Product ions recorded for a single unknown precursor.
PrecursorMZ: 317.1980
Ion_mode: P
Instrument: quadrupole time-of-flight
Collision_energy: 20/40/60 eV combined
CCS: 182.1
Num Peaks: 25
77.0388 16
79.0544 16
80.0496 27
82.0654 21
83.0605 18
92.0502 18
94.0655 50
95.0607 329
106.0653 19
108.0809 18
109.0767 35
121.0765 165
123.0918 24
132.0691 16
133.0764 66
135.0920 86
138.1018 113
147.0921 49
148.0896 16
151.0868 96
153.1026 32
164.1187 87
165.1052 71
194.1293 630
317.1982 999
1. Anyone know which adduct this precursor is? [M+H]+
2. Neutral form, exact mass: 316.1899
3. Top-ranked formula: C17H24N4O2
4. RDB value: 8
5. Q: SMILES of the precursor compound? Cn1cc(C2CN(Cc3noc4c3CCCC4)CC2CO)cn1
